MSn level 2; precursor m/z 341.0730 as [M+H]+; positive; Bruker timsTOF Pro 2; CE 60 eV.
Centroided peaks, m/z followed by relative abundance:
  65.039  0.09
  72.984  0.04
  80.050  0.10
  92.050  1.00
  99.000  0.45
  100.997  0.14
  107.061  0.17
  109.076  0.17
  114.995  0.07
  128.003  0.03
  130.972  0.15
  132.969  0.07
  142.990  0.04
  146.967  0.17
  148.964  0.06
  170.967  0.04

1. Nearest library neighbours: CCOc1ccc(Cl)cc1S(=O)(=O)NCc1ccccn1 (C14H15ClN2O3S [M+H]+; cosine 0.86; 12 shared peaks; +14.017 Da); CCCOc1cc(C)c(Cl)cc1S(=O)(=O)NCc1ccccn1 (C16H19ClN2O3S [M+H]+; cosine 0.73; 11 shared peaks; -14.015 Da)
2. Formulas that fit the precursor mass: C9H16ClF3N2O6 (+2.4 ppm), C15H17ClN2O3S (+2.6 ppm), C14H17N2O4PS (+3.1 ppm), C14H14F2N4S2 (+8.6 ppm); 118 CHNOPSFCl formulas within 10 ppm
3. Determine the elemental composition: C15H17ClN2O3S
4. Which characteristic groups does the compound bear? sulfonamide, benzene ring, pyridine, aryl chloride
5. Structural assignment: c1(Cl)ccc(OCCC)c(S(=O)(=O)NCc2ccccn2)c1
